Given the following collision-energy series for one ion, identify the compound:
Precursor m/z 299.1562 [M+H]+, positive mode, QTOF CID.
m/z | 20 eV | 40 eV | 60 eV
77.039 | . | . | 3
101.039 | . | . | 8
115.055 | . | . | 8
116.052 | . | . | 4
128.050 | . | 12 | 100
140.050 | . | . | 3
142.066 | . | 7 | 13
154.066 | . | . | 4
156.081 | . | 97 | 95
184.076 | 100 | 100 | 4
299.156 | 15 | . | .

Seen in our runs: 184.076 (C12H10NO+) tops the low-energy scan, 128.050 (C9H6N+) tops the high-energy scan.
fragments	184.076 C12H10NO+, 156.081 C11H10N+, 142.066 C7H9FNO+, 128.050 C9H6N+
formula	C18H19FN2O
smiles	O=C(CCc1ccc2ccccc2n1)N1CC2C(CF)C2C1
